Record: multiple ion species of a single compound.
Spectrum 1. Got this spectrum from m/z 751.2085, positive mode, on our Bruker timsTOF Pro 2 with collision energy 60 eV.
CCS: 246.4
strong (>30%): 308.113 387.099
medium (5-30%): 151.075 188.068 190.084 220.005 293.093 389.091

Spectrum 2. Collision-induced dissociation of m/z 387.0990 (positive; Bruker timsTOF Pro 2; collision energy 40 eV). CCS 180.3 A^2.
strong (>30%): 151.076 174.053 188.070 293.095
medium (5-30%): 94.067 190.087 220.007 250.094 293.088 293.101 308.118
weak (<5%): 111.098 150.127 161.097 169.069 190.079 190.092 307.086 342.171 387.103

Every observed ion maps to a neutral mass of 364.1096 from 751.2085 as [2M+Na]+, 364.1098 from 387.0990 as [M+Na]+.
FORMULA: C17H20N2O5S
FRAGMENTS: from the [2M+Na]+ precursor, 387.099 C17H20N2NaO5S+, 190.084 C9H13NNaO2+, 188.068 C9H11NNaO2+, 151.075 C9H11O2+
NAME: N-[(3,4-dimethoxyphenyl)methyl]-2-methanesulfonamidobenzamide
SMILES: COc1ccc(CNC(=O)c2ccccc2NS(C)(=O)=O)cc1OC
